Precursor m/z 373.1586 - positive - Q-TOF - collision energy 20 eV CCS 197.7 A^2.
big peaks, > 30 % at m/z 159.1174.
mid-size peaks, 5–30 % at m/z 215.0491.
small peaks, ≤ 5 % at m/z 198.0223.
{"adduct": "[M+H]+", "candidate_formulas": "C20H24N2O3S (+1.5 ppm), C15H19F3N6O2 (-2.2 ppm), C12H21ClN10O2 (-6.5 ppm), C17H28N2O3S2 (-7.6 ppm), C18H23F3N2OS (+8.1 ppm); 95 CHNOPSFCl formulas within 10 ppm", "formula": "C20H24N2O3S", "rdbe": "10", "groups": "amide; sulfonamide; benzene ring", "smiles": "Cc1ccc(S(N)(=O)=O)cc1C(=O)NC(C)c1ccc2c(c1)CCCC2"}
